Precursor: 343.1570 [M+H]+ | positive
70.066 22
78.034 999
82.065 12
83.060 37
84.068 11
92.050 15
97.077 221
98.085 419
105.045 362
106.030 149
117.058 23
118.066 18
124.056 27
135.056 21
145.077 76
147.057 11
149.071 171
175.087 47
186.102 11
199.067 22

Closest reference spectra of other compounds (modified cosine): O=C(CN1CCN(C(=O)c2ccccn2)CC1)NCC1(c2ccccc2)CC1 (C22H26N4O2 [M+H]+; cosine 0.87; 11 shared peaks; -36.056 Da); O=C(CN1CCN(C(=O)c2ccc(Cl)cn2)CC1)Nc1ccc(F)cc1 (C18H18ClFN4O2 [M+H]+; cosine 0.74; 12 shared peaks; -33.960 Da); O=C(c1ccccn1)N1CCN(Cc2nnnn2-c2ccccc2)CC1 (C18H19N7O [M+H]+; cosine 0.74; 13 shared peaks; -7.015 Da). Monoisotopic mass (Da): 342.1492. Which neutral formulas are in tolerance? C17H26O5S (-1.1 ppm), C18H19FN4O2 (+1.5 ppm), C10H24ClFN8S (-5.8 ppm), C11H24FN4O5P (+8.4 ppm), C18H24F2O2S (+9.4 ppm); 56 CHNOPSFCl formulas within 10 ppm. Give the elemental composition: C18H19FN4O2. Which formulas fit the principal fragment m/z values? 175.087 C10H11N2O+; 149.071 C8H9N2O+; 145.077 C9H9N2+; 98.085 C5H10N2+; 97.077 C5H9N2+; 83.060 C4H7N2+; 78.034 C5H4N+. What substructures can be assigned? amide, tertiary amine, benzene ring, pyridine, piperazine, aryl fluoride. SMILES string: O=C(CN1CCN(C(=O)c2ccccn2)CC1)Nc1ccc(F)cc1. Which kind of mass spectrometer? Bruker timsTOF Pro 2. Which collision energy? 60 eV. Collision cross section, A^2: 182.9.
